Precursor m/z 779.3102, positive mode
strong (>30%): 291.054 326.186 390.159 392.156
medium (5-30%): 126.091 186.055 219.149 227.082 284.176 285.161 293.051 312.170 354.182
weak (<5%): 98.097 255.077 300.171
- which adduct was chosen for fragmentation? [2M+H]+
- Best-fit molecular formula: C20H24ClN3O3
- Compound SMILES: Cc1noc(Cl)c1CCC(=O)Nc1ccc(C(=O)N2CCCCCC2)cc1
- What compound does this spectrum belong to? N-[4-(azepane-1-carbonyl)phenyl]-3-(5-chloro-3-methyl-1,2-oxazol-4-yl)propanamide
- Instrument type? Bruker timsTOF Pro 2
- Collision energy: 60 eV
- CCS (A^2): 267.3
